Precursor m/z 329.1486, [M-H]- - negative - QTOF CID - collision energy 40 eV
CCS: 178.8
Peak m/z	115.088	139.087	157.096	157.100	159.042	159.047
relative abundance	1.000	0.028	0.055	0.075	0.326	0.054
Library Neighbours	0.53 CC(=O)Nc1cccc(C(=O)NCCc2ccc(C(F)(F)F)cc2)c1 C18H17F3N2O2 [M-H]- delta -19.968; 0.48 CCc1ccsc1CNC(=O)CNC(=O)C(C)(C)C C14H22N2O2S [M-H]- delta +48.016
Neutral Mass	330.1555
Candidate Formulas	C16H21F3N2O2 (+1.1 ppm), C13H22N4O6 (+5.9 ppm), C11H22N8O2S (-8.4 ppm); 47 CHNOPSFCl formulas within 10 ppm
Formula	C16H21F3N2O2
Fragments	159.042 C8H6F3-; 157.100 C7H13N2O2-; 115.088 C5H11N2O-
Groups	amide, benzene ring, trifluoromethyl
Smiles	CC(=O)NC(C(=O)NCCc1ccc(C(F)(F)F)cc1)C(C)C
